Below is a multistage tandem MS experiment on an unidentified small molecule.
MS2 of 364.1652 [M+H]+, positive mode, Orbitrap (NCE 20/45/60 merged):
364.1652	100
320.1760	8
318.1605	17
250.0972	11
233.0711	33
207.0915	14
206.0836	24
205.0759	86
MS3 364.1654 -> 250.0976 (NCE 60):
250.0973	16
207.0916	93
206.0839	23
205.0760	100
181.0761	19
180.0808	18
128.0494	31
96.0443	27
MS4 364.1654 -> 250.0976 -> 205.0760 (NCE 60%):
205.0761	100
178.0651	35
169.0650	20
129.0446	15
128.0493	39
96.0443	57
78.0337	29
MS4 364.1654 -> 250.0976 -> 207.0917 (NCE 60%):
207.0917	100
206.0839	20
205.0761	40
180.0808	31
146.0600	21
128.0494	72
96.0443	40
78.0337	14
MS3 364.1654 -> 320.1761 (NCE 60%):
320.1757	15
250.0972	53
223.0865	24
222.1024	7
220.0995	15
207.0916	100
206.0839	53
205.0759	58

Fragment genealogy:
C21H22N3O3+ -(C6H10O2)-> C15H12N3O+ -(CH3NO)-> C14H9N2+
C21H22N3O3+ -(C6H10O2)-> C15H12N3O+ -(CHNO)-> C14H11N2+
C21H22N3O3+ -(CO2)-> C20H22N3O+
{"formula": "C21H21N3O3", "class": "Carboxylic acids and derivatives / Amino acids, peptides, and analogues", "smiles": "CC(C)CC(NC(=O)c1cc(-c2ccccn2)nc2ccccc12)C(=O)O"}
